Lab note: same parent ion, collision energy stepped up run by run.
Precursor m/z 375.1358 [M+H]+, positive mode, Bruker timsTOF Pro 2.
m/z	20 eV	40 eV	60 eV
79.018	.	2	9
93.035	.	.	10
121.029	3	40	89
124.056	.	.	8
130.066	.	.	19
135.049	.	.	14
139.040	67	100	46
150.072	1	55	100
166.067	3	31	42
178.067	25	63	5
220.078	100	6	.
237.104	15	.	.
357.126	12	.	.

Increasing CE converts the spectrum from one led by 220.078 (C12H11FNO2+) to one led by 150.072 (C9H9FN+).
Question: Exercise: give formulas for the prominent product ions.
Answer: 357.126 C19H18FN2O4+; 237.104 C12H14FN2O2+; 220.078 C12H11FNO2+; 178.067 C10H9FNO+; 166.067 C9H9FNO+; 150.072 C9H9FN+; 135.049 C8H6FN+
Question: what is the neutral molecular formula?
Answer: C19H19FN2O5
Question: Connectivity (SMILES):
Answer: Cc1oc(CNC(=O)CCN2C(=O)CCc3cc(F)ccc32)cc1C(=O)O
Question: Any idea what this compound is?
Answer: 5-{[3-(6-fluoro-2-oxo-1,2,3,4-tetrahydroquinolin-1-yl)propanamido]methyl}-2-methylfuran-3-carboxylic acid
